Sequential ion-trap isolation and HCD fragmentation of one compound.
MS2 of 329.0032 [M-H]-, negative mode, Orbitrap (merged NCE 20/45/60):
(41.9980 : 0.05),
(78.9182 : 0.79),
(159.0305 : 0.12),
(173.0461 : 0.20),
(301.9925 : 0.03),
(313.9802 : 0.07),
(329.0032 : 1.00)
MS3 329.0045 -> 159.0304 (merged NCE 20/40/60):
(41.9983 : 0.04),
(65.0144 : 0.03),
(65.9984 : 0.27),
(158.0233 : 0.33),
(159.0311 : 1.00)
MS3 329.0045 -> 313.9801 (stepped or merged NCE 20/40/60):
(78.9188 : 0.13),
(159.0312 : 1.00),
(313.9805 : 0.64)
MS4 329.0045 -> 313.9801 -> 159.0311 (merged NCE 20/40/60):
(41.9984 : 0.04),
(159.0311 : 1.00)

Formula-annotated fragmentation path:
C14H10BrN4O- -(C7H7Br)-> C7H3N4O-
C14H10BrN4O- -(CH3)-> C13H7BrN4O- -(C6H4Br)-> C7H3N4O-
formula	C14H11BrN4O
smiles	n12cc(NC(=O)c3cccc(Br)c3)cnc1cc(C)n2
